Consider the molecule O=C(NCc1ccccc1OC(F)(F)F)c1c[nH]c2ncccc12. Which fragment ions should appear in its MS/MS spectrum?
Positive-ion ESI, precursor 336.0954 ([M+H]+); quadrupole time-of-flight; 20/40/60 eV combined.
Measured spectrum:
<pre>
83.0301 = 4
92.0499 = 4 "C6H6N+"
109.0453 = 21
117.0452 = 2 "C7H5N2+"
118.0531 = 8
119.0609 = 39 "C7H7N2+"
144.0564 = 2
145.0405 = 4
147.0559 = 13
175.0372 = 3 "C8H6F3O+"
336.0969 = 100 "C16H13F3N3O2+"
</pre>
Collision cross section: 177.3
